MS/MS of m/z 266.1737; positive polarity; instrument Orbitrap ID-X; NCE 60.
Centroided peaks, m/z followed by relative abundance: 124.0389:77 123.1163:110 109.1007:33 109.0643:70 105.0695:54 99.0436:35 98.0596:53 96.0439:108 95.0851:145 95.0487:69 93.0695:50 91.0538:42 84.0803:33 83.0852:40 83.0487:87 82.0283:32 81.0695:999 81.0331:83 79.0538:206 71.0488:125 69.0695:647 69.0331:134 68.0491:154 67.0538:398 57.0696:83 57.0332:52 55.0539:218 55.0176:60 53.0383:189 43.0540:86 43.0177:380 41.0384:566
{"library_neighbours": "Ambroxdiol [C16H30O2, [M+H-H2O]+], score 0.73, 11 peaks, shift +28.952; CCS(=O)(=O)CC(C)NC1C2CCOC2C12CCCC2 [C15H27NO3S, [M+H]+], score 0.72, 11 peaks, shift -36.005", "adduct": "[M+H]+", "formula": "C15H23NO3", "fragments": "81.0695 C6H9+, 79.0538 C6H7+, 69.0695 C5H9+, 67.0538 C5H7+, 55.0539 C4H7+, 53.0383 C4H5+, 43.0177 C2H3O+, 41.0384 C3H5+", "smiles": "C1C(NC(=O)C2C(C=C(C)C)C2(C)C)CC1C(=O)O", "name": "(1s,3s)-3-[2,2-dimethyl-3-(2-methylprop-1-en-1-yl)cyclopropaneamido]cyclobutane-1-carboxylic acid"}
